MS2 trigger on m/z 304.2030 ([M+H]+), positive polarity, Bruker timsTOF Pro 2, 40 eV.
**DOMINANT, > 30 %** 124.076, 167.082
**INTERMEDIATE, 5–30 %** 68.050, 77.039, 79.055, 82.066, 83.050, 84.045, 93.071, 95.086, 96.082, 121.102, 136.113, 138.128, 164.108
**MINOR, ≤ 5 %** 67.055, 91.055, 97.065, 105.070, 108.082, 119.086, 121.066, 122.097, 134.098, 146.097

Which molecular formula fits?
C17H25N3O2
Give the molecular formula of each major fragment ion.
167.082 C8H11N2O2+; 138.128 C9H16N+; 124.076 C7H10NO+
Unsaturation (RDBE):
7
Moieties:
urea; piperidine; pyrrolidine
What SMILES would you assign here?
n1c(C)oc(C)c1CCNC(=O)N1C2CCC1CC1(CC1)C2
